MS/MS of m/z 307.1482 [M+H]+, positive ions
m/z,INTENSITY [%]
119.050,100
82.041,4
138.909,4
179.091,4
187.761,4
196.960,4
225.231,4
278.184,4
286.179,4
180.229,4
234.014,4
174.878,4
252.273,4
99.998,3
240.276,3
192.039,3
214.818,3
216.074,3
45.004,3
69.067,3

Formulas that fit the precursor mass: C11H17F3N6O (-2.2 ppm), C16H22N2O2S (+2.4 ppm), C11H23ClN6S (+5.2 ppm), C10H22ClF3N4O (-8.2 ppm), C11H20F2N6S (-9.5 ppm); 32 CHNOPSFCl formulas within 10 ppm. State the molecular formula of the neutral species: C16H22N2O2S. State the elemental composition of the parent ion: C16H23N2O2S+. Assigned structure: Cc1ccc(C(=O)N2CSCC2C(=O)NC(C)(C)C)cc1. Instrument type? Bruker timsTOF Pro 2. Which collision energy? 20/40/60 eV combined. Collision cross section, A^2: 252.2.
